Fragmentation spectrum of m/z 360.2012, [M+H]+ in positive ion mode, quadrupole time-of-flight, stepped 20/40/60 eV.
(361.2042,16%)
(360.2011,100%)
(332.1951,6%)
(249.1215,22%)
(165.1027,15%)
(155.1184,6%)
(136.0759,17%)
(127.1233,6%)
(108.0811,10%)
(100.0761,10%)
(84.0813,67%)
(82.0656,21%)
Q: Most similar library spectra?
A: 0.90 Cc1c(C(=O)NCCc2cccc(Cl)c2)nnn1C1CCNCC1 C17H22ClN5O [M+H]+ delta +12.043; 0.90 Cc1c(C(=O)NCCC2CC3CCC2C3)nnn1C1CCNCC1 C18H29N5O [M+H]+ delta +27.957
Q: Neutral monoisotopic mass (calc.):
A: 359.1933
Q: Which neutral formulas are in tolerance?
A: C12H30ClN5O5 (+1.0 ppm), C16H24F3N5O (+1.7 ppm), C18H25N5O3 (-5.1 ppm); 43 CHNOPSFCl formulas within 10 ppm
Q: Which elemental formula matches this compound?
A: C16H24F3N5O
Q: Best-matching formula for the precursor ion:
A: C16H25F3N5O+
Q: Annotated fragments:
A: 108.0811 C7H10N+; 100.0761 C5H10NO+; 84.0813 C5H10N+; 82.0656 C5H8N+
Q: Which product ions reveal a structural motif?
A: 84.0813 = tetrahydropyridinium (piperidine type)
Q: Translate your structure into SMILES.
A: Cc1c(C(=O)NC2CCCCC2C(F)(F)F)nnn1C1CCNCC1
Q: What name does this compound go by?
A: 5-methyl-1-(piperidin-4-yl)-N-[2-(trifluoromethyl)cyclohexyl]-1H-1,2,3-triazole-4-carboxamide
